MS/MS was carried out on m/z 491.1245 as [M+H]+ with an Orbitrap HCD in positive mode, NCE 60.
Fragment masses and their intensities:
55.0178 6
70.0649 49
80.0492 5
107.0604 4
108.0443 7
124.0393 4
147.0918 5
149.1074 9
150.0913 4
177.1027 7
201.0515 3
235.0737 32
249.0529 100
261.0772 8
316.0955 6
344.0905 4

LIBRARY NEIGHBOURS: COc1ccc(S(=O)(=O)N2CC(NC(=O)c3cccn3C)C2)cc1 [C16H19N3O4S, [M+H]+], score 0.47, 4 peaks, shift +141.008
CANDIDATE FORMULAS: C24H21F3N2O4S (-0.4 ppm), C13H17F6N10O2P (-1.1 ppm), C12H25F3N4O11S (-4.2 ppm); 243 CHNOPSFCl formulas within 5 ppm
FORMULA: C24H21F3N2O4S
FRAGMENTS: 249.0529 C14H8F3O+; 235.0737 C14H10F3+; 108.0443 C6H6NO+; 80.0492 C5H6N+; 70.0649 C4H8N+
SMILES: O=C(Cn1cc(S(=O)(=O)N2CCCC2)ccc1=O)c1ccc(-c2cccc(C(F)(F)F)c2)cc1
NAME: TBOPP
